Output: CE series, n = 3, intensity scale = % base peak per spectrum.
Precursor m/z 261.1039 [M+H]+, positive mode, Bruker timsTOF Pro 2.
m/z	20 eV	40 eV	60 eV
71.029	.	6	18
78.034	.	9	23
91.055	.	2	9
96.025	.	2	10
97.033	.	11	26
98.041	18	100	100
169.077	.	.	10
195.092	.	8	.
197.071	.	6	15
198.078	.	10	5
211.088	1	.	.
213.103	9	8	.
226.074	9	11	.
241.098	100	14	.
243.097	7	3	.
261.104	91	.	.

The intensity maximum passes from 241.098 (C14H13N2O2+) at low energy to 98.041 (C5H5FN+) at high energy.
formula	C14H13FN2O2
smiles	Cc1ccc(NC(=O)c2ccncc2F)c(C)c1O
name	3-fluoro-N-(3-hydroxy-2,4-dimethylphenyl)pyridine-4-carboxamide
